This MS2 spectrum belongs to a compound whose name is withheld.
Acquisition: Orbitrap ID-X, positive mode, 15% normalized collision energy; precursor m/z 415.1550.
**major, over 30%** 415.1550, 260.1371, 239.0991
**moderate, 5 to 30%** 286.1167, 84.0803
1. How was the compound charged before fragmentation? [M+H]+
2. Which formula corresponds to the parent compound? C19H19F5N4O
3. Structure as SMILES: CN(c1ncccc1C(F)(F)F)C1CCCN(C(=O)Nc2c(F)cccc2F)C1
